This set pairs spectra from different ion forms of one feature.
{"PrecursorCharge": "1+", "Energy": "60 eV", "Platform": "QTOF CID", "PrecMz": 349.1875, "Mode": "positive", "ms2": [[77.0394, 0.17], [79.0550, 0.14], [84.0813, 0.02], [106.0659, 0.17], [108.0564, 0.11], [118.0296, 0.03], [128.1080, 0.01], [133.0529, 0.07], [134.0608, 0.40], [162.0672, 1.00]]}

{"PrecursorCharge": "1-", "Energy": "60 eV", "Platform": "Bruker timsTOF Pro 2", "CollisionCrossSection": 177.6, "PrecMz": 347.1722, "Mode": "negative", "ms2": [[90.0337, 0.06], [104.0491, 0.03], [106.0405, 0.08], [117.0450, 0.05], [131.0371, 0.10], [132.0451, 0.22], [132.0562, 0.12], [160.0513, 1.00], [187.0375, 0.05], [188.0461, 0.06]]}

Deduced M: 348.1802 from 349.1875 as [M+H]+, 348.1795 from 347.1722 as [M-H]-.
{"formula": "C17H24N4O4", "fragments": "from the [M-H]- precursor, 188.0461 C9H6N3O2-, 160.0513 C8H6N3O-, 132.0562 C7H6N3-, 106.0405 C5H4N3-", "smiles": "COCC1CN(C(=O)Cc2c(C)[nH]c3ccnn3c2=O)CC(C)(C)O1", "name": "6-{2-[6-(methoxymethyl)-2,2-dimethylmorpholin-4-yl]-2-oxoethyl}-5-methyl-4H,7H-pyrazolo[1,5-a]pyrimidin-7-one"}
